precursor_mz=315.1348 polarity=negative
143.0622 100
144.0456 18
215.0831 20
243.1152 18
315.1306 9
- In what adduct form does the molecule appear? [M-H]-
- Candidate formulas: C17H20N2O4 (-0.7 ppm), C16H23F2O2P (+5.4 ppm), C11H25ClN2O6 (+6.2 ppm); 46 CHNOPSFCl formulas within 10 ppm
- Which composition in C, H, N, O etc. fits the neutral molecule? C17H20N2O4
- Write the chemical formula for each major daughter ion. 243.1152 C14H15N2O2-; 215.0831 C12H11N2O2-; 144.0456 C9H6NO-; 143.0622 C9H7N2-
- Which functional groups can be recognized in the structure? ester; amide; benzene ring; pyridine
- Predicted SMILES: CCOC(=O)c1cc(NC(=O)COC(C)C)c2ccccc2n1
- Instrument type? Bruker timsTOF Pro 2
- CE: 40 eV
- Collision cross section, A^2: 183.1
